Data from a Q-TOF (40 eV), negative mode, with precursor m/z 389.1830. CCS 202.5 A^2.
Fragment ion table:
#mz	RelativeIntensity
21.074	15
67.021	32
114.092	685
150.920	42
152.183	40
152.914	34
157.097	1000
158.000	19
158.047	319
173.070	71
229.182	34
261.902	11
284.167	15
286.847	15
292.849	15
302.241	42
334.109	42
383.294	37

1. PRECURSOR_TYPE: [M+HCOO]-
2. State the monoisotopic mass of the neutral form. 344.1848
3. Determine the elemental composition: C18H24N4O3
4. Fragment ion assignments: 173.070 C10H9N2O-; 157.097 C7H13N2O2-; 114.092 C6H12NO-
5. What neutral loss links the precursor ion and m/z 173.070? C9H16N2O4
6. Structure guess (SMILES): CC(CNC(=O)NCC1CCC(O)C1)c1nc(-c2ccccc2)no1
